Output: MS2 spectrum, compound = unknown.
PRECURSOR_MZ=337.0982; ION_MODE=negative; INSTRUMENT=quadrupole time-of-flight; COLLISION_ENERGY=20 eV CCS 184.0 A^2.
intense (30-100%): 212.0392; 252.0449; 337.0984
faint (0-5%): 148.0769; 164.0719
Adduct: [M-H]-
Neutral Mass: 338.1049
Precursor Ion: C14H17N4O4S-
Fragments: 252.0449 C10H10N3O3S-; 212.0392 C9H10NO3S-
Formula: C14H18N4O4S
Rdbe: 8
Groups: amide, sulfonamide, benzene ring
Name: N,N-dimethyl-4-[(5-propyl-1,3,4-oxadiazol-2-yl)sulfamoyl]benzamide
Smiles: CCCc1nnc(NS(=O)(=O)c2ccc(C(=O)N(C)C)cc2)o1
